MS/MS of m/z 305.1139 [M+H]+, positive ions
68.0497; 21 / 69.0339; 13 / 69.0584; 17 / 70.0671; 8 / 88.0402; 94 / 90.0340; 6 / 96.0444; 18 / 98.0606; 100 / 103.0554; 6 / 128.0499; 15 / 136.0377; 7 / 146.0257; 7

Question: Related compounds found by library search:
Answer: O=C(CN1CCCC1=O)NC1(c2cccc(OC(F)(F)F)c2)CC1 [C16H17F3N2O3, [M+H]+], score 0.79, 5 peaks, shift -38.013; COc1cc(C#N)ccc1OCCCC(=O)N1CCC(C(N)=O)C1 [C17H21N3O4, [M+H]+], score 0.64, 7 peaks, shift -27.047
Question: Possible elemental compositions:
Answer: C15H16N2O5 (+2.3 ppm), C12H20ClF3O3 (+4.3 ppm), C10H22FO7P (-6.9 ppm); 48 CHNOPSFCl formulas within 10 ppm
Question: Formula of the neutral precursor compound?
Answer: C15H16N2O5
Question: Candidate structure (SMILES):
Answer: CCOc1cc(C#N)ccc1OC1CCN(CC(=O)O)C1=O
Question: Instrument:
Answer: Bruker timsTOF Pro 2
Question: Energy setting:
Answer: 60 eV
Question: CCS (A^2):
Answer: 172.5
